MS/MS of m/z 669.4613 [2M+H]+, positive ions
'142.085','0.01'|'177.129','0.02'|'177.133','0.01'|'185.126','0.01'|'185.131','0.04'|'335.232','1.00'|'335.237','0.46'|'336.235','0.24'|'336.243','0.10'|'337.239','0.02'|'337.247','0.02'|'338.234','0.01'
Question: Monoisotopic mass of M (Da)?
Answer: 334.2256
Question: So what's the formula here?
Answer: C19H30N2O3
Question: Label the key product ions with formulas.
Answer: 335.232 C19H31N2O3+
Question: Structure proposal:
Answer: CC(C)COc1ccc(C(C)NC(=O)N2CCC(C(C)O)C2)cc1
Question: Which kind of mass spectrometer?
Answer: Bruker timsTOF Pro 2
Question: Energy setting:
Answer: 20 eV
Question: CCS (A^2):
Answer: 273.3
